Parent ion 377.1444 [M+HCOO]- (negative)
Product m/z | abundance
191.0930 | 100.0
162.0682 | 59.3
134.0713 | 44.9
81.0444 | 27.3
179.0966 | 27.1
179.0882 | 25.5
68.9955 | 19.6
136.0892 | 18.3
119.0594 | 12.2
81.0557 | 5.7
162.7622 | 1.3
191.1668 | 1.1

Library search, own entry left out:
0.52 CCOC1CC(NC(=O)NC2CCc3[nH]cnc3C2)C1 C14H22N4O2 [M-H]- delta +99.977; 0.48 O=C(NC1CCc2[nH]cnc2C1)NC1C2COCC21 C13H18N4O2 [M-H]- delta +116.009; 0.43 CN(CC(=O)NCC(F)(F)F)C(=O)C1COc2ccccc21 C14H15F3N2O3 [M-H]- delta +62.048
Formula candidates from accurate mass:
C14H19F3N4O2 (+0.6 ppm), C12H25FO9 (-6.2 ppm), C13H27Cl2FN2O2 (+8.5 ppm); 51 CHNOPSFCl formulas within 10 ppm
Proposed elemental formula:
C14H19F3N4O2
In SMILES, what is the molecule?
O=C(NC1CCc2[nH]ncc2C1)N1CCC(O)(C(F)(F)F)CC1
State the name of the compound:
4-hydroxy-N-(4,5,6,7-tetrahydro-1H-indazol-5-yl)-4-(trifluoromethyl)piperidine-1-carboxamide
Instrument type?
Bruker timsTOF Pro 2
CE:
60 eV
CCS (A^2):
185.8
